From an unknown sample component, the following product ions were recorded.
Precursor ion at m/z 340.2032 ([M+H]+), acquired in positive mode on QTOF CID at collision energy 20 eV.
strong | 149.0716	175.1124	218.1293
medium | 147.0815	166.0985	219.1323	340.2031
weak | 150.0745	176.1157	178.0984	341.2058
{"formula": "C20H25N3O2", "groups": "amide, benzene ring, pyrrolidine, pyrazole", "smiles": "CCOc1ccc(C2CCCN2C(=O)c2[nH]nc3c2CCCC3)cc1"}
